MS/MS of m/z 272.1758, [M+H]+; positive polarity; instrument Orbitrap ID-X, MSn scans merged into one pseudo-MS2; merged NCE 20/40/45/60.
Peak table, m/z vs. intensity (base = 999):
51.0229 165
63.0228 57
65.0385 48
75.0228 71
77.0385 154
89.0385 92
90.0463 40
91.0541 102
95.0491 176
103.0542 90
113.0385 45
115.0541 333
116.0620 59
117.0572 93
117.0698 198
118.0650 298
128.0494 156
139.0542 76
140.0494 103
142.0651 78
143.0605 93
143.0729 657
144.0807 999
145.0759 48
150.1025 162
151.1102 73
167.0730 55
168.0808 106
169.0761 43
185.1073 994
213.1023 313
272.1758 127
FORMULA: C16H21N3O
SMILES: Cc1nn(-c2ccccc2)c(C)c1CC(=O)NC(C)C
